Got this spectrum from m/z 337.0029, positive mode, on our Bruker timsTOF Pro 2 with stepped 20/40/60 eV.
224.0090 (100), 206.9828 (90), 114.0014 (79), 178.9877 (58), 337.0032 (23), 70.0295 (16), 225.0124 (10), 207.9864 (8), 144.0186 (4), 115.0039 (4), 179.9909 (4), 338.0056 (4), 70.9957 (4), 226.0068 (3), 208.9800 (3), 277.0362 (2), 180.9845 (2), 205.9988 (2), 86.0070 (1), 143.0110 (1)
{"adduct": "[M+H]+", "neutral_mass": "335.9947", "candidate_formulas": "C14H12Cl2F2OS (+0.7 ppm), C12H8ClF3N2O2S (+2.7 ppm), C15H4F4N2OS (-7.2 ppm), C7H11ClF2N4O3S2 (+8.1 ppm); 119 CHNOPSFCl formulas within 10 ppm", "formula": "C12H8ClF3N2O2S", "fragments": "224.0090 C8H6ClF3NO+; 178.9877 C7H3ClF3+; 144.0186 C7H3F3+", "smiles": "O=C(NCc1csc(=O)[nH]1)c1ccc(C(F)(F)F)cc1Cl", "name": "2-chloro-N-[(2-oxo-2,3-dihydro-1,3-thiazol-4-yl)methyl]-4-(trifluoromethyl)benzamide"}
